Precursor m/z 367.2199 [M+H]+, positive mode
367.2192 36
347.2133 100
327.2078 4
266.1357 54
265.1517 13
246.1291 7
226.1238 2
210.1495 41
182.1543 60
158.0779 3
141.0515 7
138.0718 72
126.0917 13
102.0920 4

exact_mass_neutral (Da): 366.2119
State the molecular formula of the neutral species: C20H28F2N2O2
Give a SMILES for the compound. CC(C)(C)C(=O)NC1CCC(C(=O)NCc2ccc(C(F)F)cc2)CC1
Instrument: Bruker timsTOF Pro 2
CE: 20 eV
Collision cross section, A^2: 185.1
